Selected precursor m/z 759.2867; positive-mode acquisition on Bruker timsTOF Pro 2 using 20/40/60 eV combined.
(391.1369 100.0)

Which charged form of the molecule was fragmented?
[2M+Na]+
Which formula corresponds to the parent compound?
C19H20N4O4
Ring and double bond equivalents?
12
